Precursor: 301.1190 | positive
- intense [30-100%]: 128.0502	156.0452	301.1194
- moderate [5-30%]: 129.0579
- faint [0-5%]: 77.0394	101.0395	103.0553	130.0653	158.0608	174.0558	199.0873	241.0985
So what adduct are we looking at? [M+H]+
So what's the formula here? C16H16N2O4
Main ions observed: 156.0452 C10H6NO+, 130.0653 C9H8N+, 129.0579 C9H7N+, 128.0502 C9H6N+
Which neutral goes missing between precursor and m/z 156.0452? C6H11NO3
What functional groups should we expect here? carboxylic acid; amide; benzene ring; pyridine; morpholine
Suggested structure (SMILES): c1ccc2cncc(C(=O)N3CCOCC3CC(=O)O)c2c1
Instrument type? Bruker timsTOF Pro 2
CE: 20/40/60 eV combined
CCS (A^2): 167.6
